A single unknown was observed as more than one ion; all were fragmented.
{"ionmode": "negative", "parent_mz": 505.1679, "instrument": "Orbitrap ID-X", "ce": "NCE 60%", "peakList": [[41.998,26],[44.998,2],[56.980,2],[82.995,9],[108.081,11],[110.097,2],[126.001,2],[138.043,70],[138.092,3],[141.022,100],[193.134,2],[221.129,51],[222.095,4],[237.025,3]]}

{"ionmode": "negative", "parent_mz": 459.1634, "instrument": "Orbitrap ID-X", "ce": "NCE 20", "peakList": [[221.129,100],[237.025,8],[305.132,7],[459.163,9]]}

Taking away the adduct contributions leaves 460.1697 from 505.1679 as [M+HCOO]-, 460.1707 from 459.1634 as [M-H]-.
{"formula": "C23H29ClN4O2S", "fragments": "from the [M-H]- precursor, 305.132 C16H21N2O2S-, 221.129 C12H17N2O2-", "smiles": "Cc1ncc(Cl)cc1NCc1ccc(C(=O)NC(CC2CCCC2)C(=O)NC2CC2)s1"}
